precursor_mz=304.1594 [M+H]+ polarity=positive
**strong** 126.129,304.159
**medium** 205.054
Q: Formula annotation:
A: C15H21N5S
Q: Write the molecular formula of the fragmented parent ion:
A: C15H22N5S+
Q: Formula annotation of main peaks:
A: 205.054 C9H9N4S+, 126.129 C8H16N+
Q: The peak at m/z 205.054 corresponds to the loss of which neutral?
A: C6H13N
Q: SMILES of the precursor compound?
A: CC1CCN(CCSc2n[nH]c(-c3ccccn3)n2)CC1
Q: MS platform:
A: Bruker timsTOF Pro 2
Q: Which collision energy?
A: 20 eV
Q: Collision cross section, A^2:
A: 168.9
